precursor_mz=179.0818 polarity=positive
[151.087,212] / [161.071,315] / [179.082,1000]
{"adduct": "[M+H]+", "formula": "C9H10N2O2", "neutral_losses": "H2O (water) to 161.071; CO (carbon monoxide) to 151.087", "smiles": "O=C(O)c1ccc2c(n1)CCCN2", "instrument": "Orbitrap ID-X", "collision_energy": "NCE 20%"}
